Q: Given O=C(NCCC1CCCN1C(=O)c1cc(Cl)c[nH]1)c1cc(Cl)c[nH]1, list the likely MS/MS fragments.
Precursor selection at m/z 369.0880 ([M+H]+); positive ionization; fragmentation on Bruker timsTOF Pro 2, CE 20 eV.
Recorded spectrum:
strong (>30%): 141.1027 242.1058 268.0851 369.0882
medium (5-30%): 98.0963 224.0956 225.0795
weak (<5%): 291.0746
CCS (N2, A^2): 190.6
